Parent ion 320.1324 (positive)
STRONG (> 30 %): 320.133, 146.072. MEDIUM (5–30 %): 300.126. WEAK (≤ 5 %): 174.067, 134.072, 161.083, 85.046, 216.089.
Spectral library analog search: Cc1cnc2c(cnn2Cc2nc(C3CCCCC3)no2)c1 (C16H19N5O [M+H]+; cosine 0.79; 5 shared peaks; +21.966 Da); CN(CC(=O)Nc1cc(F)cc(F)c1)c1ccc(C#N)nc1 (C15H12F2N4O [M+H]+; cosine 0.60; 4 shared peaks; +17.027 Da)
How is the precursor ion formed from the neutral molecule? [M+H]+
Uncharged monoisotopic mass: 319.1245
Candidate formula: C15H15F2N5O
Which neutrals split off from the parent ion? FH (hydrogen fluoride) to 300.126
What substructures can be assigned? pyridine, pyrazole
Structure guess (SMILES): Cc1cnc2c(cnn2Cc2nc(C3CCC(F)(F)C3)no2)c1
Instrument: Bruker timsTOF Pro 2
Energy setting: 20 eV
CCS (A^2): 168.5
